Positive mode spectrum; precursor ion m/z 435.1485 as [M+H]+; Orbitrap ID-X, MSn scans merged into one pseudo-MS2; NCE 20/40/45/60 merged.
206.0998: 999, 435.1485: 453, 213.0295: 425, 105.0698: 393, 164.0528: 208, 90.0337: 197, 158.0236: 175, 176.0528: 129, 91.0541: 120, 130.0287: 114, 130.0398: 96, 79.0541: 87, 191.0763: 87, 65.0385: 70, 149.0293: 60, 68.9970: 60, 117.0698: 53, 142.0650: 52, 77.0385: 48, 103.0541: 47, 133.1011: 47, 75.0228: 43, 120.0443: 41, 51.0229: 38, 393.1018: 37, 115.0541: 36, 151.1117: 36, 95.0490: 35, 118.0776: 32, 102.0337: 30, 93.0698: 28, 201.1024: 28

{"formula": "C23H22N4O3S", "precursor_ion": "C23H23N4O3S+", "fragments": "105.0698 C8H9+; 91.0541 C7H7+; 79.0541 C6H7+", "smiles": "CSc1nc(Oc2cc(C)cc(C(C)C)c2)cc(-n2[nH]c(=O)c3ccccc3c2=O)n1", "name": "4-hydroxy-2-[6-(3-isopropyl-5-methylphenoxy)-2-(methylsulfanyl)-4-pyrimidinyl]-1(2H)-phthalazinone"}
